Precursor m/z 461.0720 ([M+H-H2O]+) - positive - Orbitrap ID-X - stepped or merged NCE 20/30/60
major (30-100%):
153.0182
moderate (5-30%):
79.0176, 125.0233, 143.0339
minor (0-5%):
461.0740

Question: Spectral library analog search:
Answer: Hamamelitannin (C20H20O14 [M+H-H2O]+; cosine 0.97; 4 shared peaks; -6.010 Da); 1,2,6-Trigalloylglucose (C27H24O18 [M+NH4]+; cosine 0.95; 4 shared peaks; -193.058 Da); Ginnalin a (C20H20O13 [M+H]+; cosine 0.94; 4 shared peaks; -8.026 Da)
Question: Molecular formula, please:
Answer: C21H18O13
Question: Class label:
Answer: Benzenoids > Benzene and substituted derivatives > Benzoic acids and derivatives
Question: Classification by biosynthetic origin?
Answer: Shikimates and Phenylpropanoids; Phenolic acids (C6-C1)
Question: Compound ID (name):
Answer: 3,5-Di-O-galloylshikimic acid
Question: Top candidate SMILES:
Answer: O=C(O)C1=CC(OC(=O)c2cc(O)c(O)c(O)c2)C(O)C(OC(=O)c2cc(O)c(O)c(O)c2)C1
Question: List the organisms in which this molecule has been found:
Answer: Castanopsis sieboldii, Castanopsis cuspidata
